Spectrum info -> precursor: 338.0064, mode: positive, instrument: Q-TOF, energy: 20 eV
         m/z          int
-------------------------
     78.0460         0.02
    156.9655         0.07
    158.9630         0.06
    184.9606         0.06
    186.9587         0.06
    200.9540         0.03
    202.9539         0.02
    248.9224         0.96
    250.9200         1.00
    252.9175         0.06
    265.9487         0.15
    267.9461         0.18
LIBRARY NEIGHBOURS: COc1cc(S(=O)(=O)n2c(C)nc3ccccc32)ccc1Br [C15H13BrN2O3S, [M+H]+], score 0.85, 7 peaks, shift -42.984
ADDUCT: [M+H]+
NEUTRAL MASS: 336.9983
FORMULA: C11H16BrNO4S
FRAGMENTS: 265.9487 C7H9BrNO3S+, 248.9224 C7H6BrO3S+, 156.9655 C6H6Br+
SMILES: CCC(CO)NS(=O)(=O)c1cc(Br)ccc1OC
